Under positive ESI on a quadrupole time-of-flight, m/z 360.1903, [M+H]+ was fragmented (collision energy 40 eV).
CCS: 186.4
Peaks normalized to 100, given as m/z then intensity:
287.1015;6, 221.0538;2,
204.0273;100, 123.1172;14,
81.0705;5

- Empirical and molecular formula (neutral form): C17H24F3N3O2
- Elucidated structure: CC1(C)CC(NC(=O)c2ccc(OCC(F)(F)F)nc2)CC(C)(C)N1
- What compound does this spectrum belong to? N-(2,2,6,6-tetramethylpiperidin-4-yl)-6-(2,2,2-trifluoroethoxy)pyridine-3-carboxamide
